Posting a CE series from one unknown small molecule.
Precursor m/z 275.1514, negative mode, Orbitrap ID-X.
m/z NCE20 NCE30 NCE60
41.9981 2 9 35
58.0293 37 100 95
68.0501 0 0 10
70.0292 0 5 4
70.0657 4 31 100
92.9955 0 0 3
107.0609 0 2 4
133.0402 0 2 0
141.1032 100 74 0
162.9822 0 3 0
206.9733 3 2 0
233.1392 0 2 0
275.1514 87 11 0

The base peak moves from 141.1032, C7H13N2O-, at the lowest energy to 70.0657, C4H8N-, at the highest.
Adduct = [M-H]-
Formula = C14H20N4O2
Smiles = C1CCN(C(=O)Nc2ccncc2C)CCN1C(C)=O
